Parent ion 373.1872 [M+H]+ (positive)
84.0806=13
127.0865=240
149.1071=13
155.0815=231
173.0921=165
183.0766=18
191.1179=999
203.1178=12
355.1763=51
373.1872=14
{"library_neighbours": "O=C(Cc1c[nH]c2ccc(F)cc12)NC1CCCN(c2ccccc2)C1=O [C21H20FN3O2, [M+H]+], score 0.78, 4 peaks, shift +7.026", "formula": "C19H24N4O4", "groups": "amide; imide; urea; benzene ring", "smiles": "CCC1(C)NC(=O)N(CC(=O)Nc2ccc3c(c2)CCCN3C(C)=O)C1=O", "instrument": "Orbitrap ID-X", "collision_energy": "NCE 30"}
